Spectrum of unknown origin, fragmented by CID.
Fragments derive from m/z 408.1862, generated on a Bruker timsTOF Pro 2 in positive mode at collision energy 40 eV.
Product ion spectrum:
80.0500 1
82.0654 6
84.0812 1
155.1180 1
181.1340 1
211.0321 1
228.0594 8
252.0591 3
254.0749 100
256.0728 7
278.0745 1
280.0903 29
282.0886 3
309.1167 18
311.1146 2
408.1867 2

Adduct [M+H]+ -> M = 408.1862 - 1.0073 = 407.1789 Da
111 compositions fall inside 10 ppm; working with C22H25N5OS (+2.3 ppm; RDBE 13).
So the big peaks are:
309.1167 C17H17N4S+, loss of C5H9NO
280.0903 C16H14N3S+, loss of C6H12N2O
254.0749 C14H12N3S+, loss of C8H14N2O
228.0594 C12H10N3S+, loss of C10H16N2O
82.0654 C5H8N+, loss of C17H18N4OS
Annotation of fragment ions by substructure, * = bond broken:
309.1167 *CN1CCN(c2ncnc3sc(-c4ccccc4)cc23)CC1
280.0903 *CCN(CC*)c1ncnc2sc(-c3ccccc3)cc12
228.0594 *N(*)c1ncnc2sc(-c3ccccc3)cc12
The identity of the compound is O=C(CN1CCN(c2ncnc3sc(-c4ccccc4)cc23)CC1)N1CCCC1, formula C22H25N5OS.
